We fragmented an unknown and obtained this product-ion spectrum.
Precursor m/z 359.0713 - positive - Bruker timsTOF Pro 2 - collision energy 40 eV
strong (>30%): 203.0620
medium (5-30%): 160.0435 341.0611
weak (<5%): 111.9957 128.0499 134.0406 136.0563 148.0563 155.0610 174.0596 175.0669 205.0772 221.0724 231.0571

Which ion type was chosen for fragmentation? [M+H]+
MONOISOTOPIC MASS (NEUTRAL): 358.0633
Report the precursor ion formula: C17H13ClFN4O2+
Exercise: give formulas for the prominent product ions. 341.0611 C17H11ClFN4O+; 160.0435 C9H5FN2+
Q: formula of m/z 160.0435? C9H5FN2+
What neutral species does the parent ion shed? H2O (water) to 341.0611
Molecular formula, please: C17H12ClFN4O2
What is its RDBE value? 13
Notes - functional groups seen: amide, benzene ring, pyridine, aryl fluoride, aryl chloride
Best-matching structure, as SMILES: Cc1cc(=O)c(C(=O)Nc2ccc(Cl)cn2)nn1-c1ccccc1F
